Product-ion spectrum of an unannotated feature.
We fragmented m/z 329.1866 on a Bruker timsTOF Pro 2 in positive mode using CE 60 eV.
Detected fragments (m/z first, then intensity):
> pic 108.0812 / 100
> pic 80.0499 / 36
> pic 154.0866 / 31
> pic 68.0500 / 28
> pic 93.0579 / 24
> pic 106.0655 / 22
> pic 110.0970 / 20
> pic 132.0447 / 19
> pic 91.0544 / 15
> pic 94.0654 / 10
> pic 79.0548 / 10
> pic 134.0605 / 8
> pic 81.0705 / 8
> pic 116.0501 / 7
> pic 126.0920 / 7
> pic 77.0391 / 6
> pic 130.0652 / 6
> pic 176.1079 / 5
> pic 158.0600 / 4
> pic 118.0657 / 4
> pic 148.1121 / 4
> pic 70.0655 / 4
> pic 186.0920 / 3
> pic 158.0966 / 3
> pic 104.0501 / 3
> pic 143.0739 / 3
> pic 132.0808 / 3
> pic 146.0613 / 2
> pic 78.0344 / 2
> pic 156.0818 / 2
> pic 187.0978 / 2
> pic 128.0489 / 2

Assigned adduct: [M+H]+. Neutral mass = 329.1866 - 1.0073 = 328.1793 Da.
Within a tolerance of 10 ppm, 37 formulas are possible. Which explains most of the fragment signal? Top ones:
C19H24N2O3 +1.9 ppm, 99%
C13H25N6O2P +5.1 ppm, 98%
C12H21FN8O2 +6.6 ppm, 98%
C19H24N2O3 (+1.9 ppm, RDBE 9) gives the best fit to the product ions.
Top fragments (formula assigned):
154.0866 C8H12NO2+, loss of C11H13NO
132.0447 C8H6NO+, loss of C11H19NO2
110.0970 C7H12N+, loss of C12H13NO3
108.0812 C7H10N+, loss of C12H15NO3
106.0655 C7H8N+, loss of C12H17NO3
93.0579 C6H7N+, loss of C13H18NO3
91.0544 C7H7+, loss of C12H18N2O3; benzyl/tropylium
80.0499 C5H6N+, loss of C14H19NO3
68.0500 C4H6N+, loss of C15H19NO3
Structure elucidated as C1CC(C(=O)N2CCCCc3ccccc32)N(C2CC2)C1C(=O)O; its formula is C19H24N2O3.
